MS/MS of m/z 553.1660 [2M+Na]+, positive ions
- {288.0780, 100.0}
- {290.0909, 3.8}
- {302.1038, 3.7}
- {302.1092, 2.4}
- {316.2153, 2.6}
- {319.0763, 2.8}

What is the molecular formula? C12H15N3O2S. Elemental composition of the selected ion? C24H30N6NaO4S2+. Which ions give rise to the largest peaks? 288.0780 C12H15N3NaO2S+. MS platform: Bruker timsTOF Pro 2. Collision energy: 20/40/60 eV combined. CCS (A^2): 227.2.
